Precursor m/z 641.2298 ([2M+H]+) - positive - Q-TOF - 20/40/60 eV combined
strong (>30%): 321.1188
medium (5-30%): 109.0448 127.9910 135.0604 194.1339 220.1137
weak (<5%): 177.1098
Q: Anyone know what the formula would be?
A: C15H17FN4OS
Q: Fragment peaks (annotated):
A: 220.1137 C13H15FNO+, 194.1339 C12H17FN+, 135.0604 C9H8F+, 127.9910 C3H2N3OS+, 109.0448 C7H6F+
Q: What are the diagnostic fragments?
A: 109.0448 = fluorobenzyl
Q: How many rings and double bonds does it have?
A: 9
Q: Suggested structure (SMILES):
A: O=C(Nc1nncs1)N1CCC(Cc2cccc(F)c2)CC1
